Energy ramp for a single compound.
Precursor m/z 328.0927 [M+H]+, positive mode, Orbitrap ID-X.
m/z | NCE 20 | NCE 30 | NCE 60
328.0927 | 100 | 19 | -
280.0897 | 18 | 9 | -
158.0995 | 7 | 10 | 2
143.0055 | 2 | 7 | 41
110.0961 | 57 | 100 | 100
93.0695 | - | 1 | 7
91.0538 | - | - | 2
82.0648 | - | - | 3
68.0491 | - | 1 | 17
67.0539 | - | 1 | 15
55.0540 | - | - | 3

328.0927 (C16H20ClFNOS+) is most intense at low collision energy but is overtaken by 110.0961 (C7H12N+) at high collision energy.
Interpreted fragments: 280.0897 C15H16ClFNO+, 158.0995 C8H16NS+, 143.0055 C7H5ClF+, 110.0961 C7H12N+, 68.0491 C4H6N+, 67.0539 C5H7+. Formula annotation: C16H19ClFNOS. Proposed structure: CSC1CC2CCC(C1)N2C(=O)Cc1c(F)cccc1Cl.
